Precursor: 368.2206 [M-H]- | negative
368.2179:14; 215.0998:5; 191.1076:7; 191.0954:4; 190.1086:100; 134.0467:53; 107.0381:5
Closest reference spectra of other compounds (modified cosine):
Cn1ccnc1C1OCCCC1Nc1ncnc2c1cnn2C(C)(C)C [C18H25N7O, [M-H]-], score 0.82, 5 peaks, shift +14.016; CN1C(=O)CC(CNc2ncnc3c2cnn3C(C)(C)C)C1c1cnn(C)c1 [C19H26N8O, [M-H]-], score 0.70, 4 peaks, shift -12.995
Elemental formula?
C19H27N7O
Write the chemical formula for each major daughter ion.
190.1086 C9H12N5-, 134.0467 C5H4N5-
Annotation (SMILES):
CC(C)(C)n1ncc2c(NC3CCCOC3c3nccn3CC)ncnc21
Instrument:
Bruker timsTOF Pro 2
Which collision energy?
40 eV
Collision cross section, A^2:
196.3
